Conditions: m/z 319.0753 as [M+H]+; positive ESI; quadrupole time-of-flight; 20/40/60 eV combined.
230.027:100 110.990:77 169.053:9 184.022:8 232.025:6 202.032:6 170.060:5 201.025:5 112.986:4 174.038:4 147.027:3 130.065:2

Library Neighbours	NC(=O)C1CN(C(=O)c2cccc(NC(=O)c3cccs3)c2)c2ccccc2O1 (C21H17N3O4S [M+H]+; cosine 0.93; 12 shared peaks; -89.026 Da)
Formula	C15H14N2O4S
Fragments	230.027 C12H8NO2S+; 202.032 C11H8NOS+; 201.025 C11H7NOS+; 184.022 C11H6NS+; 174.038 C10H8NS+; 110.990 C5H3OS+
Groups	ester, amide, methoxy, benzene ring, thiophene
Smiles	COC(=O)CNC(=O)c1cccc(NC(=O)c2cccs2)c1
